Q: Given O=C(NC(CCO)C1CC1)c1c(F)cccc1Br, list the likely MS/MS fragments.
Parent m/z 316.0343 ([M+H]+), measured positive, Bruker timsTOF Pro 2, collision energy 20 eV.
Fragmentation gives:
79.0558(11)
81.0714(13) C6H9+
98.0972(2) C6H12N+
99.0820(6) C6H11O+
200.9348(39) C7H3BrFO+
217.9620(100) C7H6BrFNO+
298.0236(2) C13H14BrFNO+
316.0347(14) C13H16BrFNO2+
Collision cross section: 156.8
